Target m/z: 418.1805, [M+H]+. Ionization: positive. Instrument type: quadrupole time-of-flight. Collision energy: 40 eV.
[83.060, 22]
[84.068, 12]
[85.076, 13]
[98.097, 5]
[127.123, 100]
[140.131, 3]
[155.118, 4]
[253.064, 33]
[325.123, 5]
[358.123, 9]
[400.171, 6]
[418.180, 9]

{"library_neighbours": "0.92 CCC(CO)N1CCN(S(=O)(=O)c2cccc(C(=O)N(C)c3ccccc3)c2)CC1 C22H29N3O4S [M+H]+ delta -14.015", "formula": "C21H27N3O4S", "smiles": "CCC(CO)N1CCN(S(=O)(=O)c2cccc(C(=O)Nc3ccccc3)c2)CC1"}
